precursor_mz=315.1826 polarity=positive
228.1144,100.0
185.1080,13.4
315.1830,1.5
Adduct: [M+H]+
Candidate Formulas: C11H28Cl2N6 (+0.2 ppm), C12H25F3N4S (+0.4 ppm), C17H22N4O2 (+3.3 ppm), C12H22F4N4O (+7.5 ppm), C16H26O6 (+7.6 ppm); 27 CHNOPSFCl formulas within 10 ppm
Formula: C17H22N4O2
Precursor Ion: C17H23N4O2+
Fragments: 228.1144 C13H14N3O+, 185.1080 C12H13N2+
Neutral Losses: C4H9NO (morpholine) to 228.1144
Name: N-[2-(1-methyl-1H-imidazol-2-yl)-1-phenylethyl]morpholine-4-carboxamide
Smiles: Cn1ccnc1CC(NC(=O)N1CCOCC1)c1ccccc1
Instrument: Bruker timsTOF Pro 2
Collision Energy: 20 eV
Ccs: 178.5
